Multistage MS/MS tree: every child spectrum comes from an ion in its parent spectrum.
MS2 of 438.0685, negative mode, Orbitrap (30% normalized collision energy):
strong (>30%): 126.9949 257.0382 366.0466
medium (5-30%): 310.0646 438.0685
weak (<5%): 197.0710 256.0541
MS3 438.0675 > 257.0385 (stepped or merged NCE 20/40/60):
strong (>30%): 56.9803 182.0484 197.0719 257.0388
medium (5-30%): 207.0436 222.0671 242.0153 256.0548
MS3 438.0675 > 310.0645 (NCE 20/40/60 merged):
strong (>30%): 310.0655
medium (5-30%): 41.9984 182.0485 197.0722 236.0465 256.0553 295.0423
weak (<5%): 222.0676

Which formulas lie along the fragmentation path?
C22H17ClN3O3S- -(C9H8ClNO)-> C13H9N2O2S-
Adduct	[M-H]-
Formula	C22H18ClN3O3S
Smiles	CC(Oc1cccc(Cl)c1)C(=O)Nc1ccc2c(c1)Sc1ncccc1C(=O)N2C
Name	2-(3-chlorophenoxy)-N-(6-methyl-5-oxo-5,6-dihydropyrido[2,3-b][1,5]benzothiazepin-9-yl)propanamide
